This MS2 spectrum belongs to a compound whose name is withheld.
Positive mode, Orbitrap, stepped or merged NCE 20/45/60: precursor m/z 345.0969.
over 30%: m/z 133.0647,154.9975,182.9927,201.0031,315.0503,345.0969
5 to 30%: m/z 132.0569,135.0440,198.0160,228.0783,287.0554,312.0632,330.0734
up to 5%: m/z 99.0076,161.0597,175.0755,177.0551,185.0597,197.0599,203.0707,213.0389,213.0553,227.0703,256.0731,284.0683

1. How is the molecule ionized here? [M+H]+
2. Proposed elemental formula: C18H16O7
3. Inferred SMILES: O=c1cc(-c2ccc(OC)cc2)oc2c(OC)c(O)c(OC)c(O)c12
4. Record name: Nevadensin
5. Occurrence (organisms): Mentha x piperita, Limnophila geoffrayi, Ocimum americanum and others
